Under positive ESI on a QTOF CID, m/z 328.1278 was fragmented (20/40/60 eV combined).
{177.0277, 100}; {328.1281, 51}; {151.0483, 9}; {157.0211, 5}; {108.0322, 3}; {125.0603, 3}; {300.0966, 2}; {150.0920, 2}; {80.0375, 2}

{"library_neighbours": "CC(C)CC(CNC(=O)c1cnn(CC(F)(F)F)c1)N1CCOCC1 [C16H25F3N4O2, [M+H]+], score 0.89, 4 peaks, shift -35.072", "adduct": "[M+H]+", "candidate_formulas": "C12H26ClN3OS2 (-0.2 ppm), C10H22N3O7P (+3.0 ppm), C15H16F3N3O2 (+3.2 ppm), C13H21N5OS2 (+5.4 ppm), C11H23Cl2N5O2 (-7.2 ppm); 51 CHNOPSFCl formulas within 10 ppm", "formula": "C15H16F3N3O2", "precursor_ion": "C15H17F3N3O2+", "groups": "amide; benzene ring; pyrazole; trifluoromethyl", "smiles": "CCOc1cc(NC(=O)c2cnn(CC(F)(F)F)c2)ccc1C"}
